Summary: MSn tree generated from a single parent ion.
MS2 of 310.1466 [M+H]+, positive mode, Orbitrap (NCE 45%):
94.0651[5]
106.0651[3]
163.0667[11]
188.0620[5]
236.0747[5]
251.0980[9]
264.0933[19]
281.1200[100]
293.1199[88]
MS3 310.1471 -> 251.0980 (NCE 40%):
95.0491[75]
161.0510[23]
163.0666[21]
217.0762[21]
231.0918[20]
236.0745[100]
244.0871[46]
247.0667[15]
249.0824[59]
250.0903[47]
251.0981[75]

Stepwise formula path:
C17H17FN5+ -(CH5N3)-> C16H12FN2+
{"formula": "C17H16FN5", "smiles": "NCc1ccc(Nc2ncc(F)c(Nc3ccccc3)n2)cc1"}
